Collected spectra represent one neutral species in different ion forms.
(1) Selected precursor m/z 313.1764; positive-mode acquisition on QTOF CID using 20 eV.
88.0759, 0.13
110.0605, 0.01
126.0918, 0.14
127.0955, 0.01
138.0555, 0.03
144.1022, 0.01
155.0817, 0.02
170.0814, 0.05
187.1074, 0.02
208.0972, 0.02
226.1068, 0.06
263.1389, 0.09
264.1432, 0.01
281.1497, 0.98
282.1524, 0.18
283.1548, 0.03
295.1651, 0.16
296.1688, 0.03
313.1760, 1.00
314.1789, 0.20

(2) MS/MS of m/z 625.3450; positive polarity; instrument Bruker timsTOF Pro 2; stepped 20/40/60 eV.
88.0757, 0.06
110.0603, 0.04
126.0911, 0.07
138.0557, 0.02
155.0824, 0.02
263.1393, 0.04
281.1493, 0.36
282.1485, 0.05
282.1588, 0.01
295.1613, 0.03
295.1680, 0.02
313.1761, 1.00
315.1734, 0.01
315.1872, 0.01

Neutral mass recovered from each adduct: 312.1691 from 313.1764 as [M+H]+; 312.1689 from 625.3450 as [2M+H]+.
Empirical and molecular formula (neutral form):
C15H24N2O5
Write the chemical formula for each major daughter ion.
from the [M+H]+ precursor, 295.1651 C15H23N2O4+, 281.1497 C14H21N2O4+, 263.1389 C14H19N2O3+, 126.0918 C7H12NO+, 88.0759 C4H10NO+
Enter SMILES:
COCCN1CC(C(=O)NC2CCC(C(=O)O)CC2)CC1=O
